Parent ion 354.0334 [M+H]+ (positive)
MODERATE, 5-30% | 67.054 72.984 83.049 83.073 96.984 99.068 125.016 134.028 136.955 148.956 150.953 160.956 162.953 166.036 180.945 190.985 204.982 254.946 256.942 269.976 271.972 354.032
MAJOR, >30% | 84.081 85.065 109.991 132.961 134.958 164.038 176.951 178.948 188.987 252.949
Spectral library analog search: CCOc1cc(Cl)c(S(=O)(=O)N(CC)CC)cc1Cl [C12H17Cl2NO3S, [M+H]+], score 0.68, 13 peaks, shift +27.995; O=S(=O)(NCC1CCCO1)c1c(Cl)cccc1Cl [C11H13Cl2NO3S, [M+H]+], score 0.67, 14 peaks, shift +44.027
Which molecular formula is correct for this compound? C13H17Cl2NO4S
Annotate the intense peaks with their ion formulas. 164.038 C5H10NO3S+; 132.961 C5H3Cl2+; 84.081 C5H10N+
Which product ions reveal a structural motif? 125.016 = chlorobenzyl
Molecular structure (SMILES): CCOc1cc(Cl)c(S(=O)(=O)NCC2CCCO2)cc1Cl
Which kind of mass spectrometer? Bruker timsTOF Pro 2
CE: stepped 20/40/60 eV
CCS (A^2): 176.4
